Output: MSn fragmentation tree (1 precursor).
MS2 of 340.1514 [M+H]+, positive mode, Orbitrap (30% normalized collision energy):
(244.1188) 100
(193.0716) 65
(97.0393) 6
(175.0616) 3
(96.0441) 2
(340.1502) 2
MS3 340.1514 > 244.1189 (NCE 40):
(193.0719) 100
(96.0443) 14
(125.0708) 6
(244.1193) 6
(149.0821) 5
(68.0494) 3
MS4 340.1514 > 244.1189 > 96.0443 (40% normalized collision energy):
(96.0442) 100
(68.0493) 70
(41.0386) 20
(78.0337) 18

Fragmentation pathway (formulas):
C16H18N7O2+ -(C4H4N2O)-> C12H14N5O+ -(C7H8N4)-> C5H6NO+
formula	C16H17N7O2
smiles	Cc1cc(C)n2nc(C(=O)N3CCC(Oc4ncccn4)C3)nc2n1
